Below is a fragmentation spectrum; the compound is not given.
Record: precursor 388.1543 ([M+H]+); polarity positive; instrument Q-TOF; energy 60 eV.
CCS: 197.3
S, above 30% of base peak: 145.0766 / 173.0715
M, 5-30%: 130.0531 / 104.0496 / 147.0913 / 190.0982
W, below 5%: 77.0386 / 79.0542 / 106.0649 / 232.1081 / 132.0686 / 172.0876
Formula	C19H22ClN5O2
Smiles	C1C(Cn2cc(Cl)cn2)CC(NC(=O)c2ccc3nc(C)n(C)c3c2)C1O
